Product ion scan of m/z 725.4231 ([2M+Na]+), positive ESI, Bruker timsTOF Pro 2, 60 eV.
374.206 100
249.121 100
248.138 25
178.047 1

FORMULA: C18H29N3O4
SMILES: O=C(NC1(C(=O)O)CCCCC1)C1CCCN(C(=O)N2CCCC2)C1
